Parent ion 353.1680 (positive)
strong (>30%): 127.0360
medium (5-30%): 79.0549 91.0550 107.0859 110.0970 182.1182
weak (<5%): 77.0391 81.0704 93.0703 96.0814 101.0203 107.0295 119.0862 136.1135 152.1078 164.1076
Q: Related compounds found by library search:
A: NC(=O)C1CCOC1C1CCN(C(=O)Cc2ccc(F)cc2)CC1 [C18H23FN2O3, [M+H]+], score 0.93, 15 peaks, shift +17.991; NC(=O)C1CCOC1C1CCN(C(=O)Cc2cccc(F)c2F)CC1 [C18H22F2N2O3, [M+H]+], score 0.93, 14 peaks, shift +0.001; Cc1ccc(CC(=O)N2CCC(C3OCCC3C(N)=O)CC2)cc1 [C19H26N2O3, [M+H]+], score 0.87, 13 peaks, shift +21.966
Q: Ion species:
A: [M+H]+
Q: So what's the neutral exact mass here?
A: 352.1598
Q: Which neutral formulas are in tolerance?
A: C18H22F2N2O3 (+2.5 ppm), C8H20F4N8O3 (+3.6 ppm), C14H29N2O4PS (+6.1 ppm); 56 CHNOPSFCl formulas within 10 ppm
Q: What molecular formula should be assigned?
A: C18H22F2N2O3
Q: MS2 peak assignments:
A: 127.0360 C7H5F2+, 110.0970 C7H12N+, 107.0859 C8H11+, 107.0295 C7H4F+, 96.0814 C6H10N+
Q: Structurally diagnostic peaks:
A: 77.0391 = phenyl
Q: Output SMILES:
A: c1cc(F)cc(F)c1CC(=O)N1CCC(C2OCCC2C(N)=O)CC1
Q: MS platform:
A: Bruker timsTOF Pro 2
Q: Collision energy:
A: 60 eV
Q: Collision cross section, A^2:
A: 179.9
